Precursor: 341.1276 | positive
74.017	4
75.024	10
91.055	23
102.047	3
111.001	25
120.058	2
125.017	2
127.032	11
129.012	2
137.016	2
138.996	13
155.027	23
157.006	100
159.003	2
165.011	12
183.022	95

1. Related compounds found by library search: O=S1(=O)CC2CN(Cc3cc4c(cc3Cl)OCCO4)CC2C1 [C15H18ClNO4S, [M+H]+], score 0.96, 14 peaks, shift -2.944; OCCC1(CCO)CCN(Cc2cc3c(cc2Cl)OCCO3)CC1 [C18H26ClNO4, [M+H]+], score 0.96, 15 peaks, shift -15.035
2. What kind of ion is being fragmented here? [M+H]+
3. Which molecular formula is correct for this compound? C16H21ClN2O4
4. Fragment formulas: 183.022 C9H8ClO2+; 157.006 C7H6ClO2+; 111.001 C6H4Cl+
5. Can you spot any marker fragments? 91.055 = benzyl/tropylium
6. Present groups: amide, alcohol, tertiary amine, benzene ring, piperidine, aryl chloride
7. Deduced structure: Clc1cc2c(cc1CN1CCCC(O)(CC(N)=O)C1)OCCO2
8. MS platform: Bruker timsTOF Pro 2
9. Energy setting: 60 eV
